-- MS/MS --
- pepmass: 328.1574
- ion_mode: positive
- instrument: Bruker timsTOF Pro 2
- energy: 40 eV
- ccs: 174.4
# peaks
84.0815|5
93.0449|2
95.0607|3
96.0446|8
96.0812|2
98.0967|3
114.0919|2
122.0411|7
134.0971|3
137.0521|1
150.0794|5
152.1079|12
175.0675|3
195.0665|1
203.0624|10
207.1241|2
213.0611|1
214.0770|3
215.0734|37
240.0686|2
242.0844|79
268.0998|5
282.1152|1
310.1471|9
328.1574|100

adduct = [M+H]+
neutral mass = 327.1495
precursor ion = C17H19FN5O+
fragments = 310.1471 C17H17FN5+, 268.0998 C14H11FN5+, 242.0844 C12H9FN5+, 215.0734 C11H8FN4+, 96.0446 C5H6NO+
neutral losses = H2O (water) to 310.1471
diagnostic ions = 84.0815 = tetrahydropyridinium (piperidine type)
formula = C17H18FN5O
rdbe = 11
groups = alcohol, benzene ring, piperidine, aryl fluoride
smiles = CC1(O)CCN(c2ccc3nnc(-c4ccccc4F)n3n2)CC1
